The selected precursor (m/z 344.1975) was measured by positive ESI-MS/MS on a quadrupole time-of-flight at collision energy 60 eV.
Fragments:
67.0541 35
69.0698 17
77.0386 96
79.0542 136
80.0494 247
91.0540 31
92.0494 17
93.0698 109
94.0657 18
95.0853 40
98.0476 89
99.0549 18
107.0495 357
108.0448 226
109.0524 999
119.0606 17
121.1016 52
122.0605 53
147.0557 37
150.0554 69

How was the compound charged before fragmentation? [M+H]+. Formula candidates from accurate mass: C14H28F3N3OS (-0.9 ppm), C11H27ClFN7O2 (+1.0 ppm), C19H25N3O3 (+1.8 ppm), C17H27F2N3S (+2.5 ppm); 40 CHNOPSFCl formulas within 10 ppm. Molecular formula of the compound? C19H25N3O3. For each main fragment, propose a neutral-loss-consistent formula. 109.0524 C6H7NO+, 108.0448 C6H6NO+, 107.0495 C7H7O+, 80.0494 C5H6N+, 79.0542 C6H7+. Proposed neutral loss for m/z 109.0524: C13H19N2O2. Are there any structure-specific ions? 77.0386 = phenyl. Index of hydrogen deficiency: 9. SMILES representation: Cc1nnc(COc2ccc(NC(=O)CCC3CCCCC3)cc2)o1.
